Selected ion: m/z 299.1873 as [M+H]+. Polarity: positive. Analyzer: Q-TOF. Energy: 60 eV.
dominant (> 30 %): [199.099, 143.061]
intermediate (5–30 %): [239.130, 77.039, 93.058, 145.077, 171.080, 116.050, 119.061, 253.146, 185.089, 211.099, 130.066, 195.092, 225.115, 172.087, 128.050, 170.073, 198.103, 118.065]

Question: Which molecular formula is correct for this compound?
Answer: C17H22N4O
Question: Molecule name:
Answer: 6-[3-(ethoxymethyl)pyrrolidin-1-yl]-N-phenylpyrimidin-4-amine
Question: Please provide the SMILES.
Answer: n1cnc(N2CCC(COCC)C2)cc1Nc1ccccc1
